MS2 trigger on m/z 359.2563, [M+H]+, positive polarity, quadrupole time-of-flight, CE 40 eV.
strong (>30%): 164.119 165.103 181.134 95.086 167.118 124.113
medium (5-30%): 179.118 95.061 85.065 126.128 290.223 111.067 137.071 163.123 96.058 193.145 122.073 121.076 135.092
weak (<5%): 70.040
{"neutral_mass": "358.2481", "formula": "C19H30N6O", "rdbe": "8", "smiles": "Cn1nccc1C1OCCCC1CNC(c1nnc[nH]1)C1CCCCC1"}
